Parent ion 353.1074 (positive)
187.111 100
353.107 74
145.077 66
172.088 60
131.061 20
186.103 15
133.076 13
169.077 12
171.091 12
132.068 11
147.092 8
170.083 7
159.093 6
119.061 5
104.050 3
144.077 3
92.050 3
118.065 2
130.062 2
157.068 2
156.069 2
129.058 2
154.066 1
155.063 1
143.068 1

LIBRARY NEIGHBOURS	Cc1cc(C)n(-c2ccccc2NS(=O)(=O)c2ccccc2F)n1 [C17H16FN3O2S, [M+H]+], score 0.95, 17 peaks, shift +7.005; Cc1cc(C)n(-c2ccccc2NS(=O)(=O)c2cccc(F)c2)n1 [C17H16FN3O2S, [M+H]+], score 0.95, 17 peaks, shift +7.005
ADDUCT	[M+H]+
NEUTRAL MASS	352.0994
FORMULA	C18H16N4O2S
NAME	3-cyano-N-[2-(3,5-dimethyl-1H-pyrazol-1-yl)phenyl]benzene-1-sulfonamide
SMILES	Cc1cc(C)n(-c2ccccc2NS(=O)(=O)c2cccc(C#N)c2)n1
INSTRUMENT	Bruker timsTOF Pro 2
COLLISION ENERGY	stepped 20/40/60 eV
CCS	179.0
